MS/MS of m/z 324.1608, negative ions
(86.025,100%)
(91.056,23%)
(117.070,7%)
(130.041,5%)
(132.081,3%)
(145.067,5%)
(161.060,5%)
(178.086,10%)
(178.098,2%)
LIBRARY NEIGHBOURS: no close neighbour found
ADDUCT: [M-H]-
FORMULA: C20H23NO3
FRAGMENTS: 178.086 C10H12NO2-; 91.056 C7H7-; 86.025 C3H4NO2-
SMILES: CCc1ccc(CC(=O)NC(C)(Cc2ccccc2)C(=O)O)cc1
INSTRUMENT: Bruker timsTOF Pro 2
COLLISION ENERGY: 60 eV
CCS: 181.8
